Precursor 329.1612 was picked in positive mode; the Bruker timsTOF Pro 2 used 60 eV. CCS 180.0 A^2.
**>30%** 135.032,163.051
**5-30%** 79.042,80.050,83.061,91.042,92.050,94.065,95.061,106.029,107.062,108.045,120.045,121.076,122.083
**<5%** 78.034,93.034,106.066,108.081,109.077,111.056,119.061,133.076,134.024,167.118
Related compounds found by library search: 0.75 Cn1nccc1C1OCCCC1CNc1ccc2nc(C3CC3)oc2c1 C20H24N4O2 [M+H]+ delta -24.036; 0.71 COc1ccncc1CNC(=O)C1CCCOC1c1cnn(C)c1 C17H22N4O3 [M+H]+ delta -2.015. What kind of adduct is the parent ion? [M+H]+. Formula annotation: C17H20N4O3. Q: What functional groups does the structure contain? aniline nitrogen, benzene ring, pyrazole. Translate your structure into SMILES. c12ccc(NCC3CCCOC3c3ccnn3C)cc1[nH]c(=O)o2.
